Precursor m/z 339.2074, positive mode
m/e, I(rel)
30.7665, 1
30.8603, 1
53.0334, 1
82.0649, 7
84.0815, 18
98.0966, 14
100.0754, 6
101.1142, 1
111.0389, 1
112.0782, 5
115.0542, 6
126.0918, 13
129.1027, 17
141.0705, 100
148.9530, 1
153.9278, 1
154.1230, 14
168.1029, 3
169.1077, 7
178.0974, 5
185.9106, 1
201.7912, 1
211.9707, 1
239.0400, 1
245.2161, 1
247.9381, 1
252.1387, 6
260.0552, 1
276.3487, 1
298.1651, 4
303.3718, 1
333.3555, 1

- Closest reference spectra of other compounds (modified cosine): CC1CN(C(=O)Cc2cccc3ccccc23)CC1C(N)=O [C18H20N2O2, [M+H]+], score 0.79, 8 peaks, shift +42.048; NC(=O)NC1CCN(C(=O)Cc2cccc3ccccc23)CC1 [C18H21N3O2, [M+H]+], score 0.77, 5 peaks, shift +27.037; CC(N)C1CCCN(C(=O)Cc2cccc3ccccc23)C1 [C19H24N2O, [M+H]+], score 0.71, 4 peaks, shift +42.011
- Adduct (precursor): [M+H]+
- Elemental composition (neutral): C21H26N2O2
- Which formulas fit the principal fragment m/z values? 141.0705 C11H9+, 129.1027 C6H13N2O+, 84.0815 C5H10N+
- Structure, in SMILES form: c1cccc2cccc(CC(=O)N3CC(C)C(N4CCOCC4)C3)c12
- Instrument: Bruker timsTOF Pro 2
- Which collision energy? 40 eV
- CCS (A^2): 256.9
